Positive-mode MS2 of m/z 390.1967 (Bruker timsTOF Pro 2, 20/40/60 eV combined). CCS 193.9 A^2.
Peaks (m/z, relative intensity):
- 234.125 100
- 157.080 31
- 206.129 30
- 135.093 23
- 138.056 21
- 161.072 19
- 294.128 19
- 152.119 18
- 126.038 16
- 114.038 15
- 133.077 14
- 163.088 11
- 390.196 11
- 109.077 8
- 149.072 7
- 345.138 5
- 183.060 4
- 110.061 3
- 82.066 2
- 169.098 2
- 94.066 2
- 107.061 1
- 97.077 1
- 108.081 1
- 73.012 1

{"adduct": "[M+H]+", "formula": "C19H27N5O2S", "smiles": "CCN1C(=O)CC(C(=O)N(C)CCc2ncc(C)s2)C1c1cnn(C)c1C"}
